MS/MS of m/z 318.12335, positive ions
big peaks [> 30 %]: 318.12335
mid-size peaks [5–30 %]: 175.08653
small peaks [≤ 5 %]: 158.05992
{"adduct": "[M+H]+", "candidate_formulas": "C11H25ClFN3S2 (-0.5 ppm), C19H15N3O2 (-1.1 ppm), C14H16ClN7 (+1.6 ppm), C9H21F2N5OS2 (+1.6 ppm), C14H18F3N3S (-4.0 ppm); 27 CHNOPSFCl formulas within 5 ppm", "formula": "C19H15N3O2", "precursor_ion": "C19H16N3O2+", "fragments": "175.08653 C10H11N2O+; 158.05992 C10H8NO+", "smiles": "O=C(NCc1ccc(-c2ccoc2)nc1)c1c[nH]c2ccccc12", "instrument": "Orbitrap ID-X", "collision_energy": "NCE 20%"}
